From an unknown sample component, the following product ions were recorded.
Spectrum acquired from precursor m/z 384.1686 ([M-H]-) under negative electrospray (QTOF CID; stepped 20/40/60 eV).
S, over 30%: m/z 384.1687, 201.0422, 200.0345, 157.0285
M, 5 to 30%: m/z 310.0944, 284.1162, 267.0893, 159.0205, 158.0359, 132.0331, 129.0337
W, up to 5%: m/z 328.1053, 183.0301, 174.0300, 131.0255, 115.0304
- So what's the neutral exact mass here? 385.1750
- Annotate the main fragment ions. 201.0422 C9H5N4O2-, 159.0205 C8H3N2O2-, 158.0359 C8H4N3O-
- Neutral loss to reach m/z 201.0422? C10H17NO2
- Candidate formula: C19H23N5O4
- From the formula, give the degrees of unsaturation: 11
- Present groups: carbamate, benzene ring, imidazole
- Predicted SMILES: CC(C)(C)OC(=O)NC1(c2noc(-c3cccc4[nH]c(=O)[nH]c34)n2)CCCC1
